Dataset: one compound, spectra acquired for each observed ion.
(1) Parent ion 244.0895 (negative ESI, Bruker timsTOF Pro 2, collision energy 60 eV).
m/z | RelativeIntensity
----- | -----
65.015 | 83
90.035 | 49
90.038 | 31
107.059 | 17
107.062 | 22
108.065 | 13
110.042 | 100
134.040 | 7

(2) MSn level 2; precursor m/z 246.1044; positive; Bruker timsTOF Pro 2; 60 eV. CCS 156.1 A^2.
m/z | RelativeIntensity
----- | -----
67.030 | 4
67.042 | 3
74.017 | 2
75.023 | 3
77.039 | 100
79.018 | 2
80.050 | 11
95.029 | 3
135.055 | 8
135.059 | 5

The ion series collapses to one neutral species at 245.0968 from 244.0895 as [M-H]-, 245.0971 from 246.1044 as [M+H]+.
formula: C13H12FN3O
fragments: from the [M-H]- precursor, 110.042 C6H5FN-, 107.059 C6H7N2-, 90.035 C6H4N-
smiles: O=C(Nc1cccc(F)c1)c1cc(C2CC2)[nH]n1
name: 5-cyclopropyl-N-(3-fluorophenyl)-1H-pyrazole-3-carboxamide
